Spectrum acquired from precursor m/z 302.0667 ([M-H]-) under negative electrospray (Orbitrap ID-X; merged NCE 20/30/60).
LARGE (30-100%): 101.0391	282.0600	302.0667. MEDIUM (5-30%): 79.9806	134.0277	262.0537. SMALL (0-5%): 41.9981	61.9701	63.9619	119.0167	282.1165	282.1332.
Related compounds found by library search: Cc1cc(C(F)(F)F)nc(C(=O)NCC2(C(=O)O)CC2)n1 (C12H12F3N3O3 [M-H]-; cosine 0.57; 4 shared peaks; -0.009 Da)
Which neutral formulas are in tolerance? C13H15F2NO3S (-0.3 ppm), C9H14N5O5P (+2.4 ppm), C14H8F3N5 (+2.6 ppm), C13H13ClF3N3 (-3.4 ppm), C8H19ClFN5S2 (-4.8 ppm); 25 CHNOPSFCl formulas within 5 ppm
Based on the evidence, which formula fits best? C13H15F2NO3S
Losses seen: FH (hydrogen fluoride) to 282.0600
Functional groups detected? amide; sulfonamide; benzene ring
Canonical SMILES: CC1(S(=O)(=O)NC(=O)C(F)(F)Cc2ccccc2)CC1
